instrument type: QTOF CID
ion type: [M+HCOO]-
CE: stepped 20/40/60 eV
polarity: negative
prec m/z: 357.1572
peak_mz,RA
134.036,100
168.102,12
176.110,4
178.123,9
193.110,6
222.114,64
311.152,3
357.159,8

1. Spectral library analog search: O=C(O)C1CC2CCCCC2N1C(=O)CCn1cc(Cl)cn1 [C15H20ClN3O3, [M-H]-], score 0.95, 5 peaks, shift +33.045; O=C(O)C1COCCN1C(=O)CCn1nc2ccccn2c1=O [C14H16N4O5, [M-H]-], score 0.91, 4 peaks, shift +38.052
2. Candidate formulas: C17H20N4O2 (+1.2 ppm), C12H20F4N4O (+5.4 ppm), C10H17FN10O (+6.1 ppm), C14H24N4O2S (-9.6 ppm); 32 CHNOPSFCl formulas within 10 ppm
3. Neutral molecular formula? C17H20N4O2
4. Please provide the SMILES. Cc1cc(NC(=O)C2CCCN2C(=O)Cc2ccccc2)[nH]n1
